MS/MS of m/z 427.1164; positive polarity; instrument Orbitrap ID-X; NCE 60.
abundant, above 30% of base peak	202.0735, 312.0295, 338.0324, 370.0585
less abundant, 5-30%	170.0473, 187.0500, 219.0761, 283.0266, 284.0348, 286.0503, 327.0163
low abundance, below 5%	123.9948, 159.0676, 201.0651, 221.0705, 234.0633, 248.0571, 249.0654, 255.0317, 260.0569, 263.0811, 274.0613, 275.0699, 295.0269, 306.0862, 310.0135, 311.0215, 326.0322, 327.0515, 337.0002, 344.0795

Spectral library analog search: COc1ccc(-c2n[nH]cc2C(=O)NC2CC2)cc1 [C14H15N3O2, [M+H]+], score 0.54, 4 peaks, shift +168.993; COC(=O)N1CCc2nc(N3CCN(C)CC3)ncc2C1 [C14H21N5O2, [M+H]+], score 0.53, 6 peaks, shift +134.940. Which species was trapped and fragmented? [M+H]+. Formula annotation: C21H19ClN4O4. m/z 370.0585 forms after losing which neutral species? C3H7N. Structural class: Quinoline carboxamides. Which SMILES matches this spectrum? COc1cc2nccc(Oc3ccc(NC(=O)NC4CC4)c(Cl)c3)c2cc1C(N)=O. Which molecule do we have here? Lenvatinib.
